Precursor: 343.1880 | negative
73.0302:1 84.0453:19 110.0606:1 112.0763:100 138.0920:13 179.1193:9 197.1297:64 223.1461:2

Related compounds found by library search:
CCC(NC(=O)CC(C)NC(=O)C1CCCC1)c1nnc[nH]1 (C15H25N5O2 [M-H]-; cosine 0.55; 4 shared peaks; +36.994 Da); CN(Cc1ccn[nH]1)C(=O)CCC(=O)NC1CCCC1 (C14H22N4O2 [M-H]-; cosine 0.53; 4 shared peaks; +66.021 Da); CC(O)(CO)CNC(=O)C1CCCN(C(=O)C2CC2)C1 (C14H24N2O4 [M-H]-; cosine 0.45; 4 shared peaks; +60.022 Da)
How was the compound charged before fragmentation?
[M+HCOO]-
Possible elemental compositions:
C15H26N2O4 (+1.8 ppm), C12H27FN2O5 (-2.0 ppm), C16H27FN2S (+6.4 ppm); 15 CHNOPSFCl formulas within 10 ppm
Q: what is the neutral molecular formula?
C15H26N2O4
Structure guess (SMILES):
COC(=O)CC(C)NC(=O)CC(C)NC(=O)C1CCCC1
MS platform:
Bruker timsTOF Pro 2
Which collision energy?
40 eV
CCS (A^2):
182.3
